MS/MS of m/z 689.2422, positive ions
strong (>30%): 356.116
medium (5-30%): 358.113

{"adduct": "[2M+Na]+", "formula": "C15H19N5O2S", "precursor_ion": "C30H38N10NaO4S2+", "instrument": "Bruker timsTOF Pro 2", "collision_energy": "20 eV", "ccs": "253.9"}
